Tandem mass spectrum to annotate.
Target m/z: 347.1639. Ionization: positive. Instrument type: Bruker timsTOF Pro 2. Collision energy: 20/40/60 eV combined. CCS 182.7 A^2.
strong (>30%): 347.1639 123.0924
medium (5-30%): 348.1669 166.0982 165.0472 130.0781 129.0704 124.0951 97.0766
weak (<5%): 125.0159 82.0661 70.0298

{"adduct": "[M+H]+", "formula": "C18H23ClN4O", "smiles": "C(NC(=O)NC(C)c1cn(C)nc1C)(c1ccc(Cl)cc1)C1CC1"}
